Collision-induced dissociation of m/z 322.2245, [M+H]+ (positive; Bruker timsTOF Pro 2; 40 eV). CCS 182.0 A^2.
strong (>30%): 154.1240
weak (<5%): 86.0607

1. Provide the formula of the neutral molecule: C16H27N5O2
2. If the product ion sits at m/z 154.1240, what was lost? C7H12N4O
3. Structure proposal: C1CCC2C(C1)OCCN2Cc1nnnn1CC1CCOCC1
4. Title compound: 4-({1-[(oxan-4-yl)methyl]-1H-1,2,3,4-tetrazol-5-yl}methyl)-octahydro-2H-1,4-benzoxazine
